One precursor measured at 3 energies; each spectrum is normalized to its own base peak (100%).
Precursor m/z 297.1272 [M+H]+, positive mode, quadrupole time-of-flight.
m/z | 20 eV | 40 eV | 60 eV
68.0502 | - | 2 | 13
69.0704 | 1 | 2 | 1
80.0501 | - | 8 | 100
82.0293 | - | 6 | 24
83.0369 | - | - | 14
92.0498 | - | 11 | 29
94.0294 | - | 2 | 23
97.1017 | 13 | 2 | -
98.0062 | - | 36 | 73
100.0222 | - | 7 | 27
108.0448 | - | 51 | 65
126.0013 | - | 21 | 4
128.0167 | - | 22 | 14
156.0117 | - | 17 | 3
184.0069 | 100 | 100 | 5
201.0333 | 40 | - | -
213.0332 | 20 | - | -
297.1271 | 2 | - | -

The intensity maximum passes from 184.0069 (C7H6NO3S+) at low energy to 80.0501 (C5H6N+) at high energy.
Fragments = 213.0332 C8H9N2O3S+, 201.0333 C7H9N2O3S+, 184.0069 C7H6NO3S+, 156.0117 C6H6NO2S+, 128.0167 C5H6NOS+, 126.0013 C5H4NOS+, 108.0448 C6H6NO+, 100.0222 C4H6NS+
Formula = C14H20N2O3S
Smiles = CC(C)C1(CNC(=O)c2ncccc2S(C)(=O)=O)CC1
